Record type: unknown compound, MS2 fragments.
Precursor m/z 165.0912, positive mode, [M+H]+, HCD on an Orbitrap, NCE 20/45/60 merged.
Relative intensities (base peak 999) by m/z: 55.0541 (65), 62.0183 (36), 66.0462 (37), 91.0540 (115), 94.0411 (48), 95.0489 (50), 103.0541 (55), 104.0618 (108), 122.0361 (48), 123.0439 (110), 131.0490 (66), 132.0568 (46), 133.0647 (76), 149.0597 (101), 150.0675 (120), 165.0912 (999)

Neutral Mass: 164.0837
Precursor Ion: C10H13O2+
Fragments: 150.0675 C9H10O2+, 149.0597 C9H9O2+, 123.0439 C7H7O2+, 104.0618 C8H8+, 91.0540 C7H7+
Neutral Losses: CH3 (a methyl radical) to 150.0675; C3H6 (propene) to 123.0439; C3H6O2 (C3H6O2 (methyl acetate or propionic acid)) to 91.0540
Formula: C10H12O2
Rdbe: 5
Class: Tropones / Tropolones
Groups: phenol
Smiles: O=c1cc(C(C)C)cccc1O
Name: hinokitiol
Reported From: Thujopsis dolabrata, Thuja plicata, Chamaecyparis obtusa, Hesperocyparis sargentii, among others
